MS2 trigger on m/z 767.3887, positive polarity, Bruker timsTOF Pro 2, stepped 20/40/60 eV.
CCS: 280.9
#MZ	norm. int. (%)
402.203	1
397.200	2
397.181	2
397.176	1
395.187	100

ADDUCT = [2M+Na]+
FORMULA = C20H28N4OS
